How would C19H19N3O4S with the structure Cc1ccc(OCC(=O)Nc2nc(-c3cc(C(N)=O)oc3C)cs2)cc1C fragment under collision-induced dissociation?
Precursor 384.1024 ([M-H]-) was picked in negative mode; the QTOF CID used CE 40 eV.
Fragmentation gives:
121.0663 100%, 221.0266 48%, 150.0260 35%, 203.0831 31%, 326.0975 24%, 151.0335 24%, 145.0767 17%, 136.0224 12%, 207.0229 11%, 204.0232 10%, 177.0122 7%, 223.0181 7%, 384.1020 6%, 180.0116 5%, 152.0173 4%, 255.0949 4%, 119.0501 3%, 207.0277 2%
